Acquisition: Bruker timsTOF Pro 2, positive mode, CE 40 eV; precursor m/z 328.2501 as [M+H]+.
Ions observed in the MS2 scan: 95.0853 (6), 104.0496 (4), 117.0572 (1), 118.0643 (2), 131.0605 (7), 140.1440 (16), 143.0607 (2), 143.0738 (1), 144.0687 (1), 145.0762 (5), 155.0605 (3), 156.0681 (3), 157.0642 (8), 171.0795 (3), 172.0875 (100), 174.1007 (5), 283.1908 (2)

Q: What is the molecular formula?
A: C19H29N5
Q: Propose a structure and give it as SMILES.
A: CN(C)C1(CNCc2cn(C)nc2-c2ccncc2)CCCCC1
